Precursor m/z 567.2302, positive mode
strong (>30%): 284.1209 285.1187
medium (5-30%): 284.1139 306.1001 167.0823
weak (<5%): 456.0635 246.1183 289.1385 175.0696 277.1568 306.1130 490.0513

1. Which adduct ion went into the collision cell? [2M+H]+
2. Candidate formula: C16H14FN3O
3. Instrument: Bruker timsTOF Pro 2
4. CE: 20 eV
5. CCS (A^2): 229.0
